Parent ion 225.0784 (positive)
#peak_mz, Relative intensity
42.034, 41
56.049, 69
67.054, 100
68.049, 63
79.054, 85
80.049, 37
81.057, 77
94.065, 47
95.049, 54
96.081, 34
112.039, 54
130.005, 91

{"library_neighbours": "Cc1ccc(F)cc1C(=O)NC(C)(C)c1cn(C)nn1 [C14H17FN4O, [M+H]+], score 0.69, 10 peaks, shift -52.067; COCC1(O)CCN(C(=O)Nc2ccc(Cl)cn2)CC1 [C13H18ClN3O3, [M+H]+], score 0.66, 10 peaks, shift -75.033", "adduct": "[M+H]+", "candidate_formulas": "C9H9FN4O2 (+0.8 ppm), C10H13N2O2P (-1.5 ppm), C11H13ClN2O (-2.3 ppm), C9H17FOS2 (+2.8 ppm), C6H10F2N4O3 (-4.3 ppm); 6 CHNOPSFCl formulas within 5 ppm", "formula": "C11H13ClN2O", "fragments": "130.005 C5H5ClNO+; 79.054 C6H7+; 67.054 C5H7+", "rdbe": "6", "name": "Ropanicant", "smiles": "C1C2CC(COc3ccc(Cl)nc3)NC12", "instrument": "Orbitrap ID-X", "collision_energy": "NCE 60"}
